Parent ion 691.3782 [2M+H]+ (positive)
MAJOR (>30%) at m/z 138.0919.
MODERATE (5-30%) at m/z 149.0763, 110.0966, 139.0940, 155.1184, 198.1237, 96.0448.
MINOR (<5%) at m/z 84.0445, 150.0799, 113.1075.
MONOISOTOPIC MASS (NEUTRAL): 345.1853. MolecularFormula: C19H24FN3O2. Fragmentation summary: 198.1237 C9H16N3O2+, 155.1184 C8H15N2O+, 149.0763 C10H10F+, 138.0919 C8H12NO+, 110.0966 C7H12N+. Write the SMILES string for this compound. CC1CC1N1CC(NC(=O)NC2(c3cccc(F)c3)CCC2)CC1=O. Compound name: 3-[1-(3-fluorophenyl)cyclobutyl]-1-[1-(2-methylcyclopropyl)-5-oxopyrrolidin-3-yl]urea. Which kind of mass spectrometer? Bruker timsTOF Pro 2. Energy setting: 60 eV. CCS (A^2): 255.7.
